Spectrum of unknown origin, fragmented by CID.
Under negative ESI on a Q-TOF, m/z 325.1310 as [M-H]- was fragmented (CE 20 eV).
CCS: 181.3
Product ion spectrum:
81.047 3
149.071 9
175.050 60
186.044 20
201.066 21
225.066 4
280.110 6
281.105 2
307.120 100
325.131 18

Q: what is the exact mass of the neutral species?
326.1379
Give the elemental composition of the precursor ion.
C17H17N4O3-
For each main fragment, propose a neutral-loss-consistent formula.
307.120 C17H15N4O2-; 201.066 C11H9N2O2-; 175.050 C9H7N2O2-
m/z 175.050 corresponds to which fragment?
C9H7N2O2-
Neutral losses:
H2O (water) to 307.120
Determine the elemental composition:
C17H18N4O3
Number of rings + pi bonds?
11
Groups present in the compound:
amide, alcohol, benzene ring, pyrazole
Give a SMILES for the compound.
Cc1cnn(C2C(O)CC2NC(=O)c2ccc3nc(C)oc3c2)c1
